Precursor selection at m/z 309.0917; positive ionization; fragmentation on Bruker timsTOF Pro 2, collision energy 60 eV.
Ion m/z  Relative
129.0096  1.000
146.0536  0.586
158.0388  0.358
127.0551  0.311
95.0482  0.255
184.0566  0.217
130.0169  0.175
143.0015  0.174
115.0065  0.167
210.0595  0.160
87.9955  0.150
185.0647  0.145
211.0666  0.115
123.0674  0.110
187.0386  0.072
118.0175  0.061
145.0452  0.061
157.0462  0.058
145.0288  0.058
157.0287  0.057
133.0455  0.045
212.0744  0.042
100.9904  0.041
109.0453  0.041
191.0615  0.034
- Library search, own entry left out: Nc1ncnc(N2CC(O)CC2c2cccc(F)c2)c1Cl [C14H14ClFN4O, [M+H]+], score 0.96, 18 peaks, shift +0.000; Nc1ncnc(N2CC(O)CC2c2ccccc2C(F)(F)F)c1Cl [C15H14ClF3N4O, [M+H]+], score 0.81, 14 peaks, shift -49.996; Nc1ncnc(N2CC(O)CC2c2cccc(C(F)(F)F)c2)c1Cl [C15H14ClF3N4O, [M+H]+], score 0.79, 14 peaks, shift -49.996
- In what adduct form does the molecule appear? [M+H]+
- MolecularFormula: C14H14ClFN4O
- Detected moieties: alcohol; benzene ring; pyrrolidine; pyrimidine; aryl fluoride; aryl chloride
- Deduced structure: Fc1ccc(C2CC(O)CN2c2ncnc(N)c2Cl)cc1
